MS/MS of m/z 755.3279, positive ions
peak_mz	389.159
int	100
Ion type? [2M+Na]+
Determine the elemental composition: C20H22N4O3
Annotate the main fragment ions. 389.159 C20H22N4NaO3+
Instrument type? Bruker timsTOF Pro 2
Collision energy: stepped 20/40/60 eV
Collision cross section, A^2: 270.5
